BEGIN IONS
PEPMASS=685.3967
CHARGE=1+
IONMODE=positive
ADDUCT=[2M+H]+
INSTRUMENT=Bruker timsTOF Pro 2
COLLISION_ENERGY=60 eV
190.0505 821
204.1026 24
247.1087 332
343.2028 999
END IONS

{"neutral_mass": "342.1943", "precursor_ion": "C40H53N4O6+", "fragments": "343.2028 C20H27N2O3+; 247.1087 C13H15N2O3+; 190.0505 C10H8NO3+", "formula": "C20H26N2O3", "rdbe": "9", "groups": "amide, lactam, benzene ring", "name": "N-(cyclohexylmethyl)-5-oxo-N-(prop-2-en-1-yl)-2,3,4,5-tetrahydro-1,4-benzoxazepine-7-carboxamide", "smiles": "O=C(c1ccc2c(c1)C(=O)NCCO2)N(CC=C)CC1CCCCC1"}
